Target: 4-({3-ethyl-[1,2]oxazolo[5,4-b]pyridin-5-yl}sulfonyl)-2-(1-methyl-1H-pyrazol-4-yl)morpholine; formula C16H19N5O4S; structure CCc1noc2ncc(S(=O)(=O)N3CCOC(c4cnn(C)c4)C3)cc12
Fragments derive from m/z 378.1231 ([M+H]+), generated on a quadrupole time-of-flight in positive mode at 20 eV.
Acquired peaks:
strong: 167.106	378.124 [C16H20N5O4S+]
medium: 254.060 [C10H12N3O3S+]	350.093 [C14H16N5O4S+]
weak: 83.062 [C4H7N2+]	125.072 [C6H9N2O+]	136.088 [C7H10N3+]	296.071 [C12H14N3O4S+]
CCS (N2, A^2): 194.6
